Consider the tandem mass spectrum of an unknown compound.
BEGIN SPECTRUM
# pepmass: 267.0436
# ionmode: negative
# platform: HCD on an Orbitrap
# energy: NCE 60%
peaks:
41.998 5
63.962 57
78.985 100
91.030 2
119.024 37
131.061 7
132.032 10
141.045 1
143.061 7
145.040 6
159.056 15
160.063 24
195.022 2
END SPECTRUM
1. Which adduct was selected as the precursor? [M-H]-
2. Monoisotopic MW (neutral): 268.0518
3. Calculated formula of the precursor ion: C11H11N2O4S-
4. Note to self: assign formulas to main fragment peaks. 160.063 C9H8N2O-, 159.056 C9H7N2O-, 143.061 C9H7N2-, 78.985 CH3O2S-, 63.962 O2S-
5. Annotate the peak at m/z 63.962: O2S-
6. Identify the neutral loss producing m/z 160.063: C2H3O3S
7. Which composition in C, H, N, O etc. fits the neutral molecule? C11H12N2O4S
8. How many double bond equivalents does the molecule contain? 7
9. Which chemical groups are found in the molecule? carboxylic acid, sulfone, pyrimidine, alkyne
10. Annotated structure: CS(=O)(=O)c1ncc(C#CCCCC(=O)O)cn1
